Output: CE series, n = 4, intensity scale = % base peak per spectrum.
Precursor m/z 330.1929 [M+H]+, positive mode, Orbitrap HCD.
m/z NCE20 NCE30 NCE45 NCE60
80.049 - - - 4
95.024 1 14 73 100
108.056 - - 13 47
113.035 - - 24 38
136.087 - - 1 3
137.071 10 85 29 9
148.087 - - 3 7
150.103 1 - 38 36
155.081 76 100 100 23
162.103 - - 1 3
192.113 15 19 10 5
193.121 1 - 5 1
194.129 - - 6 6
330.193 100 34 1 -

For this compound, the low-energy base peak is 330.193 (C17H24N5O2+) and the high-energy base peak is 95.024 (C4H3N2O+).
fragments	192.113 C10H14N3O+; 150.103 C8H12N3+; 137.071 C7H9N2O+; 108.056 C5H6N3+; 95.024 C4H3N2O+
formula	C17H23N5O2
smiles	CC(C)n1ccc(C(=O)N(C)c2ccc(N3CCOCC3)nc2)n1
